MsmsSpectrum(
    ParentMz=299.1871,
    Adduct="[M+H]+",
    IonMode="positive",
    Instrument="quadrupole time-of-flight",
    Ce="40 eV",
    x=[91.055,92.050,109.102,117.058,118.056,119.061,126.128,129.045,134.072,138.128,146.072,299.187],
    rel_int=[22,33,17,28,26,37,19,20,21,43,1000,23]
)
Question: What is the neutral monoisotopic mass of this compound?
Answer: 298.1794
Question: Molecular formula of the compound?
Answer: C17H22N4O
Question: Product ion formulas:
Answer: 146.072 C8H8N3+, 138.128 C9H16N+, 92.050 C6H6N+
Question: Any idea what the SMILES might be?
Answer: C(C(=O)N1CCCC2CCCC21)n1nc(C)c2cccnc21
Question: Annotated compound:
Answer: 2-{3-methyl-1H-pyrazolo[3,4-b]pyridin-1-yl}-1-{octahydro-1H-cyclopenta[b]pyridin-1-yl}ethan-1-one
